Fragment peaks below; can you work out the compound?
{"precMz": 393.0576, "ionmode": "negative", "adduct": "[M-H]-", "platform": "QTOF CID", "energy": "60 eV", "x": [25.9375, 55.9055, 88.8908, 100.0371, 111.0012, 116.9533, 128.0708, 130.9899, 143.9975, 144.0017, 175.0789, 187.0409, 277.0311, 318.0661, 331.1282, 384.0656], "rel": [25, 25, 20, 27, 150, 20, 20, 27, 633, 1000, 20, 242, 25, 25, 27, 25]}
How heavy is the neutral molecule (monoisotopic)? 394.0651
Can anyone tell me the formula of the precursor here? C19H16Cl2FN2O2-
Product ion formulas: 144.0017 C6H4ClFN-, 111.0012 C6H4Cl-
Which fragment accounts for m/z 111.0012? C6H4Cl-
For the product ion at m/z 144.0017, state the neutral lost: C13H12ClNO2
MolecularFormula: C19H17Cl2FN2O2
Determine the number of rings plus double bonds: 11
Does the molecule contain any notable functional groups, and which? amide; benzene ring; piperidine; aryl fluoride; aryl chloride
Report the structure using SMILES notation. O=C(Nc1ccc(F)c(Cl)c1)C1CCN(C(=O)c2ccc(Cl)cc2)CC1
Compound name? N-(3-chloro-4-fluorophenyl)-1-(4-chlorobenzoyl)piperidine-4-carboxamide
